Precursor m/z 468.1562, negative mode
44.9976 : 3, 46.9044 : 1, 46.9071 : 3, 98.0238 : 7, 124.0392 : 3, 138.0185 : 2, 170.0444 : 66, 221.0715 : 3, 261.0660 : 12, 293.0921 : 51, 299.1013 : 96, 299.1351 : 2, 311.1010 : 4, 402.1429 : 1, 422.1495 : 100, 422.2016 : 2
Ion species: [M+HCOO]-. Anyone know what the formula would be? C23H22FN3O4. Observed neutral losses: CH2O2 (formic acid from the adduct) to 422.1495. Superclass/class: Organic acids and derivatives > Peptidomimetics > Hybrid peptides. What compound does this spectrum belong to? EiM08-09419. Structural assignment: COC(=O)C(Cc1c[nH]c2ccccc12)NC(=O)C1CC(=O)N(c2ccccc2F)C1. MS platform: Orbitrap ID-X. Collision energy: NCE 15%.
